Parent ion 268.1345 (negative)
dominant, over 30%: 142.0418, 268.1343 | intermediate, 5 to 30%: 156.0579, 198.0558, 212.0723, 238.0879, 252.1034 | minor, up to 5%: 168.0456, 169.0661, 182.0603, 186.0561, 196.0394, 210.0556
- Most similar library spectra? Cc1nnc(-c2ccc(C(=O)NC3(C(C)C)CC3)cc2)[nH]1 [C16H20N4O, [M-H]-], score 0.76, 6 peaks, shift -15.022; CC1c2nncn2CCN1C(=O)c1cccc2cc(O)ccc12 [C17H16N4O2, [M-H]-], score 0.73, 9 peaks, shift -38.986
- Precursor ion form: [M-H]-
- What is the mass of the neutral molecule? 269.1416
- Which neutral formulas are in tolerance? C9H21ClFN5O (-0.3 ppm), C17H19NO2 (+0.7 ppm), C12H22F3NS (-2.7 ppm), C12H20ClN5 (+3.9 ppm), C11H21F2NO4 (-7.8 ppm); 19 CHNOPSFCl formulas within 10 ppm
- Anyone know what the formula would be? C17H19NO2
- Note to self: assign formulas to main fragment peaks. 252.1034 C16H14NO2-, 198.0558 C12H8NO2-, 142.0418 C10H6O-
- Exam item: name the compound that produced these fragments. 5-(2,3-dimethylpyrrolidine-1-carbonyl)naphthalen-2-ol
- Deduced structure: CC1CCN(C(=O)c2cccc3cc(O)ccc23)C1C
- Which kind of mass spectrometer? Bruker timsTOF Pro 2
- Energy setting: 40 eV
- Collision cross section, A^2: 168.8
